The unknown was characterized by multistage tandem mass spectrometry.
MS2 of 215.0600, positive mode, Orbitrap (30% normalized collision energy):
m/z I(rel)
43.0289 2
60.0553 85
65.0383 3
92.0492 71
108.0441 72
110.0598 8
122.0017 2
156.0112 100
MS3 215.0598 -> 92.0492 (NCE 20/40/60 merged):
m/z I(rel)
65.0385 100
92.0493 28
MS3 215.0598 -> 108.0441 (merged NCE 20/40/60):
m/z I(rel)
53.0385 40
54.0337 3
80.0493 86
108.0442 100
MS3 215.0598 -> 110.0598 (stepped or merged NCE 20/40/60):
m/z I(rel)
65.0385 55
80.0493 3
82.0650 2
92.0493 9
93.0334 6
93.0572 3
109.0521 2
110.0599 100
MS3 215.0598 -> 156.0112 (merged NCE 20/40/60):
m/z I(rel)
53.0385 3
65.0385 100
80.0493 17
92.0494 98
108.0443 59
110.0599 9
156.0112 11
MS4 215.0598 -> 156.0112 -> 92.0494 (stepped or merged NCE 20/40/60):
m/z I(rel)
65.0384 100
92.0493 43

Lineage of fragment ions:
C7H11N4O2S+ -(CH5N3O2S)-> C6H6N+
C7H11N4O2S+ -(CH5N3)-> C6H6NO2S+ -(O2S)-> C6H6N+
1. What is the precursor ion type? [M+H]+
2. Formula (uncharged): C7H10N4O2S
3. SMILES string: NC(N)=NS(=O)(=O)c1ccc(N)cc1
4. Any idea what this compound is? sulfaguanidine
